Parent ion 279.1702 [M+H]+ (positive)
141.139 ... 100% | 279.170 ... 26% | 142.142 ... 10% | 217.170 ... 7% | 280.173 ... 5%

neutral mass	278.1630
candidate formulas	C15H22N2O3 (-0.4 ppm), C8H22N8OS (-2.9 ppm), C14H27ClO3 (-7.0 ppm); 13 CHNOPSFCl formulas within 10 ppm
formula	C15H22N2O3
smiles	O=C(O)C1(C(=O)N2CCN3CCCCC3C2)CC=CC1
name	1-{octahydro-1H-pyrido[1,2-a]pyrazine-2-carbonyl}cyclopent-3-ene-1-carboxylic acid
instrument	Bruker timsTOF Pro 2
collision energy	20 eV
ccs	159.2
